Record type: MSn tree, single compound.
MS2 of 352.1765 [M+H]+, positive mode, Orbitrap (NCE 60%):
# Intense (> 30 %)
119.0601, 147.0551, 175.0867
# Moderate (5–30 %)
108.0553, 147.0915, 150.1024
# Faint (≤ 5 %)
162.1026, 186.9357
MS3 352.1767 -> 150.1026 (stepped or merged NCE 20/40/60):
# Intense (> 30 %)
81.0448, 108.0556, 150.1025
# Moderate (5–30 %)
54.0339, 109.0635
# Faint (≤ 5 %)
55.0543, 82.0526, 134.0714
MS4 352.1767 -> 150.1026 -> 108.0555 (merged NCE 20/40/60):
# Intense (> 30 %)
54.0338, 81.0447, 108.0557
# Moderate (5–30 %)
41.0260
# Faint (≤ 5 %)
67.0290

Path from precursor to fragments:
C19H22N5O2+ -(C11H10N2O2)-> C8H12N3+ -(C3H6)-> C5H6N3+
Formula: C19H21N5O2
Smiles: CCn1c(=O)n(CC(=O)Nc2cnc(CC3CC3)nc2)c2ccccc21
